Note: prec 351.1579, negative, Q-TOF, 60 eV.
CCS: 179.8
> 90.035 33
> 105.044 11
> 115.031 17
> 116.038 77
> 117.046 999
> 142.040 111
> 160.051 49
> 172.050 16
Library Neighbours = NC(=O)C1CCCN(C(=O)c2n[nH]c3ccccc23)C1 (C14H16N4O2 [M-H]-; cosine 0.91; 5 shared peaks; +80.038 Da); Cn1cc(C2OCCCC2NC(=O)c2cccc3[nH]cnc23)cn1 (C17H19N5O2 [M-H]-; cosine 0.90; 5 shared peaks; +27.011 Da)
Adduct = [M-H]-
Candidate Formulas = C18H20N6O2 (+1.1 ppm), C11H25N6O5P (+7.9 ppm), C16H30Cl2N2O2 (-9.2 ppm); 60 CHNOPSFCl formulas within 10 ppm
Formula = C18H20N6O2
Smiles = CN1C(=O)CC(CNC(=O)c2cccc3[nH]cnc23)C1c1cnn(C)c1
